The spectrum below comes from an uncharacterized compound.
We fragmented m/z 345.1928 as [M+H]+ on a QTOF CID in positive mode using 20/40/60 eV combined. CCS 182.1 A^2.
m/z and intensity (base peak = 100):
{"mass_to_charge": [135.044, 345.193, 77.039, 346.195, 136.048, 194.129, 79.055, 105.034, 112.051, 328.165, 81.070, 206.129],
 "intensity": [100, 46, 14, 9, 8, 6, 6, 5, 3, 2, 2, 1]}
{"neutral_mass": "344.1848", "diagnostic_ions": "77.039 = phenyl", "formula": "C18H24N4O3", "smiles": "O1COc2cccc(CNC3CCCCC3Cc3n[nH]c(=O)n3C)c21"}
